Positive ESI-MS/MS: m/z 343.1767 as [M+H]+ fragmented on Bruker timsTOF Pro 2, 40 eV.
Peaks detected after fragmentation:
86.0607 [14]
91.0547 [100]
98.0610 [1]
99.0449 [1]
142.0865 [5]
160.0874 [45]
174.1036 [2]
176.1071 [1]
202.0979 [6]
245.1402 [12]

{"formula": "C18H22N4O3", "groups": "amide, benzene ring, morpholine", "smiles": "O=C(C1CCOC1)N1CCOCC1c1ncnn1Cc1ccccc1"}
